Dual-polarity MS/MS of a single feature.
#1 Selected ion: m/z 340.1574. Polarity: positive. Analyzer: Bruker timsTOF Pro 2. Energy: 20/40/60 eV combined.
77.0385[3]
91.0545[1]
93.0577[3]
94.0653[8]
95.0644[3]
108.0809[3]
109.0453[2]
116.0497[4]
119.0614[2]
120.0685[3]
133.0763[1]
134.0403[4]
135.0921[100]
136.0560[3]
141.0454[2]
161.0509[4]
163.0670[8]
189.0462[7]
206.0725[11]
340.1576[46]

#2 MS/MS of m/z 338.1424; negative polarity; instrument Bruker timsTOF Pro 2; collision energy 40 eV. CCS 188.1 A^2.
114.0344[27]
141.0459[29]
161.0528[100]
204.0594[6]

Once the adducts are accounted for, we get 339.1501 from 340.1574 as [M+H]+, 339.1497 from 338.1424 as [M-H]-.
Identify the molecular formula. C18H18FN5O. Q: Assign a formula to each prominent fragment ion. from the [M-H]- precursor, 204.0594 C10H7FN3O-, 161.0528 C9H6FN2-, 141.0459 C9H5N2-. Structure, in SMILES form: Cn1ncc2c1CCCC2NC(=O)c1ccc(-n2cccn2)c(F)c1.
